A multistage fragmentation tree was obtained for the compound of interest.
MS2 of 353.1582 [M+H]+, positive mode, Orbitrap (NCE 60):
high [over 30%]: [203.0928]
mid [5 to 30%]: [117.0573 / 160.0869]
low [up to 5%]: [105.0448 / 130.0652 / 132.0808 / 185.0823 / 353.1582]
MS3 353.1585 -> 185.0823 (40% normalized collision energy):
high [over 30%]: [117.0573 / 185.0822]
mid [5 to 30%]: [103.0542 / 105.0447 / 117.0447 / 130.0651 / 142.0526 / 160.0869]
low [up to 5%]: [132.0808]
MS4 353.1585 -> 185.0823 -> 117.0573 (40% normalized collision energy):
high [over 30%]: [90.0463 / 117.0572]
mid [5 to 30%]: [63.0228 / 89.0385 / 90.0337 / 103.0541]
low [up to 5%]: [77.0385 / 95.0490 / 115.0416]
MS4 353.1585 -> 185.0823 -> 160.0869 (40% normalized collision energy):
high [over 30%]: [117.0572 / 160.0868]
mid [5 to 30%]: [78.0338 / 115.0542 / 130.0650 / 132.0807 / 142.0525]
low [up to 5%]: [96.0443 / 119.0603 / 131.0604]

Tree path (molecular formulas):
C17H20F3N4O+ -(C7H11F3O)-> C10H9N4+
What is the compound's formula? C17H19F3N4O. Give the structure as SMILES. Cn1nc(-c2cccnc2)cc1C(=O)NC1(C(F)(F)F)CCCCC1.
